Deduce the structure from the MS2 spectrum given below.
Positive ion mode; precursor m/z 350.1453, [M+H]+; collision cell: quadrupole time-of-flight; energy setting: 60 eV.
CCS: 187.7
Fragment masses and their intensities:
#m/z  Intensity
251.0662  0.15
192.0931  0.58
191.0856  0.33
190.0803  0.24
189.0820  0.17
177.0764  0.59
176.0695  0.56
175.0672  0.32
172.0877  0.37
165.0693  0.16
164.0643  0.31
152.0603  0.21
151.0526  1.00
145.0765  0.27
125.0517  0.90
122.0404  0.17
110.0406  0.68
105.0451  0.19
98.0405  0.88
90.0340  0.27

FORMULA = C16H20FN5OS
SMILES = CC(C)(C)SCC(=O)Nc1cc(-n2nnnc2C2CC2)ccc1F
NAME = 2-(tert-butylsulfanyl)-N-[5-(5-cyclopropyl-1H-1,2,3,4-tetrazol-1-yl)-2-fluorophenyl]acetamide
